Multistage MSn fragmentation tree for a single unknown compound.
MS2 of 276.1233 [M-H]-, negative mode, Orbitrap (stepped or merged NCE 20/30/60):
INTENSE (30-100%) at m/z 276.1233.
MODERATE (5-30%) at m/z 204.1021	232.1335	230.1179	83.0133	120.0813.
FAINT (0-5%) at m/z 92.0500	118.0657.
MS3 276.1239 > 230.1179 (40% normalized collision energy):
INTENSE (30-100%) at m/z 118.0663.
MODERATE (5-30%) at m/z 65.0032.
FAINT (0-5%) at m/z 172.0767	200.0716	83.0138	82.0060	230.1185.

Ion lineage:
C15H18NO4- -(CH2O2)-> C14H16NO2-
{"formula": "C15H19NO4", "smiles": "C1(C(=O)Nc2ccc(CCC(=O)O)cc2)CC1OCC"}
